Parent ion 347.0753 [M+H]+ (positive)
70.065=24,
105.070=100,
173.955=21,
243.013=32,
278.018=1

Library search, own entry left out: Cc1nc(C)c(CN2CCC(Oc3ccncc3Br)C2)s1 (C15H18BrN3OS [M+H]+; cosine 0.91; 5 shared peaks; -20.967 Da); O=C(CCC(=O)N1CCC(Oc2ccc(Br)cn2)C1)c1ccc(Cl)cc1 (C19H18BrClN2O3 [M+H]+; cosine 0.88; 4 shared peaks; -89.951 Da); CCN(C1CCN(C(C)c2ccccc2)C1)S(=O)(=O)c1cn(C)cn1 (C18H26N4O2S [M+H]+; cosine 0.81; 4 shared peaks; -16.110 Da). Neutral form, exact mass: 346.0681. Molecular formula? C17H19BrN2O. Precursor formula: C17H20BrN2O+. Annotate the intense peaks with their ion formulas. 243.013 C9H12BrN2O+, 173.955 C5H5BrNO+, 105.070 C8H9+, 70.065 C4H8N+. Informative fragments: 70.065 = pyrrolinium (proline/pyrrolidine immonium). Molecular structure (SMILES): CC(c1ccccc1)N1CCC(Oc2ccncc2Br)C1. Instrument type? Orbitrap ID-X. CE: 30% (normalized).
